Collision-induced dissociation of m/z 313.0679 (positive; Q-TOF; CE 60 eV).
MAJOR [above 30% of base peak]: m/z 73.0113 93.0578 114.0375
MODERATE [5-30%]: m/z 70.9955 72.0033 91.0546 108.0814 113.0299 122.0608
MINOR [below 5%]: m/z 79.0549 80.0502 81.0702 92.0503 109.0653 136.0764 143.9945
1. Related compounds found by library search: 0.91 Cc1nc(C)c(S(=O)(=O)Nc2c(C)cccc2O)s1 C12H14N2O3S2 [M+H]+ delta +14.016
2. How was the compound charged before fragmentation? [M+H]+
3. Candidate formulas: C13H13F5OS (-0.3 ppm), C13H16N2O3S2 (+1.2 ppm), C7H16ClF3N4O2S (-9.1 ppm); 76 CHNOPSFCl formulas within 10 ppm
4. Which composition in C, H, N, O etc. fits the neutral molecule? C13H16N2O3S2
5. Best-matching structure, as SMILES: CCc1ccc(O)c(NS(=O)(=O)c2sc(C)nc2C)c1
